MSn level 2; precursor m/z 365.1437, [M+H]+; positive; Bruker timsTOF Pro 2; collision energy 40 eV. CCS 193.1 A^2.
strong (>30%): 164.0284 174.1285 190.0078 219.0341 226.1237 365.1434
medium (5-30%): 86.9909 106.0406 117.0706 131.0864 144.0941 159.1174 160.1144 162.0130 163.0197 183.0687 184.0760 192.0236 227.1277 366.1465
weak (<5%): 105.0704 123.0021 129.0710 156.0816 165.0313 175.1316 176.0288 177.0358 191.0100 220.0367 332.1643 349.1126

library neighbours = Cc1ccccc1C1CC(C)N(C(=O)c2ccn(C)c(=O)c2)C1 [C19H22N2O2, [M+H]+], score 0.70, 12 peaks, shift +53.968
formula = C20H20N4OS
groups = amide, benzene ring, thiazole, pyrimidine
name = 5-(propan-2-yl)-2-[2-(pyrimidin-2-yl)-1,3-thiazole-5-carbonyl]-1,2,3,4-tetrahydroisoquinoline
smiles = CC(C)c1cccc2c1CCN(C(=O)c1cnc(-c3ncccn3)s1)C2
